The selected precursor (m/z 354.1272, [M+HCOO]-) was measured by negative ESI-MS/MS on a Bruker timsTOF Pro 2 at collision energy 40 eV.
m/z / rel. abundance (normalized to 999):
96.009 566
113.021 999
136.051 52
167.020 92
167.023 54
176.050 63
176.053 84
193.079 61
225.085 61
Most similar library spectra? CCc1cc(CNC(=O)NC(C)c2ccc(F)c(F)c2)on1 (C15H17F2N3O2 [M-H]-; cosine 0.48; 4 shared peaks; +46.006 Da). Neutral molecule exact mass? 309.1289. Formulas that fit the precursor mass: C15H17F2N3O2 (+0.4 ppm), C18H19N3S (-3.1 ppm), C11H13F2N9 (+9.1 ppm); 33 CHNOPSFCl formulas within 10 ppm. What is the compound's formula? C15H17F2N3O2. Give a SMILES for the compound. CCC(NC(=O)NCc1cc(C)no1)c1cc(F)ccc1F.
